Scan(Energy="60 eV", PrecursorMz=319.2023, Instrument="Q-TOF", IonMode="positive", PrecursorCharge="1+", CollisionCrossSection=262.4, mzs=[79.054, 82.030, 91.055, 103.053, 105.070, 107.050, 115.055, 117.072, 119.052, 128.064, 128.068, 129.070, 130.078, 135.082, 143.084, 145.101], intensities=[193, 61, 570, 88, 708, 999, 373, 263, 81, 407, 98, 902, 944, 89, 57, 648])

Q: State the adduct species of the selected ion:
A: [M+H]+
Q: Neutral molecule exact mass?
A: 318.1943
Q: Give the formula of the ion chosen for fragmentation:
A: C18H27N2O3+
Q: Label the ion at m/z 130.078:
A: C10H10+
Q: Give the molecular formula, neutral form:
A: C18H26N2O3
Q: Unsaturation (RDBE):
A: 7
Q: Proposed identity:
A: (2S)-3-hydroxy-2-(2-methylpropanamido)-N-[(1r,3r)-3-(2-methylphenyl)cyclobutyl]propanamide
Q: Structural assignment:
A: C(C)(C)C(=O)NC(CO)C(=O)NC1CC(c2ccccc2C)C1
